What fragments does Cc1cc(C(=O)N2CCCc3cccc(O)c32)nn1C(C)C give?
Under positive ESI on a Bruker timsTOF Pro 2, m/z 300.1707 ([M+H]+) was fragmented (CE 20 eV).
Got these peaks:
Mass	norm. int.
151.0871	1.00
300.1713	0.17
282.1606	0.08
109.0398	0.06
Collision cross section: 170.7
